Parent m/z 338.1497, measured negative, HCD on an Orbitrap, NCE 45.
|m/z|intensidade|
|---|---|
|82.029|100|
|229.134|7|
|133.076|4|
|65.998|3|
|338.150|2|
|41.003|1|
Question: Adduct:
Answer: [M-H]-
Question: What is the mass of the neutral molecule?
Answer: 339.1583
Question: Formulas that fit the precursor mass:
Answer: C14H30ClN3S2 (0.0 ppm), C17H20F3N3O (+3.3 ppm), C19H21N3O3 (-3.9 ppm); 25 CHNOPSFCl formulas within 5 ppm
Question: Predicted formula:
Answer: C19H21N3O3
Question: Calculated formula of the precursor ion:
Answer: C19H20N3O3-
Question: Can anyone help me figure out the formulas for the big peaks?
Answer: 229.134 C14H17N2O-, 82.029 C4H4NO-
Question: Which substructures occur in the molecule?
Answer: amide, benzene ring
Question: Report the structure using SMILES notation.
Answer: Cc1oncc1C(=O)Nc1ccc2c(c1)N(C(=O)C1CCCC1)CC2
